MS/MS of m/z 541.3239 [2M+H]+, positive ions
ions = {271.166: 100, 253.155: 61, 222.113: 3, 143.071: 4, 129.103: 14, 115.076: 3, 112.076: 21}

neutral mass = 270.1580
formula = C13H22N2O4
fragments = 271.166 C13H23N2O4+; 253.155 C13H21N2O3+; 112.076 C6H10NO+
smiles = CN1CC(NC(=O)CC(C)(C)CC(=O)O)CCC1=O
instrument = Bruker timsTOF Pro 2
collision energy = stepped 20/40/60 eV
ccs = 226.2
